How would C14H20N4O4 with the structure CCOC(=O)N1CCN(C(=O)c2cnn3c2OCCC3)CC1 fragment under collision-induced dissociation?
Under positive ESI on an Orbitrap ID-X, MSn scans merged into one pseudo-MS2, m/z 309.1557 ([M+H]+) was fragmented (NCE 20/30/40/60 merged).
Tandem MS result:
```
	55.0290[39] C2H3N2+
	56.0494[2] C3H6N+
	123.0187[79] C5H3N2O2+
	151.0501[100] C7H7N2O2+
	309.1563[6] C14H21N4O4+
```
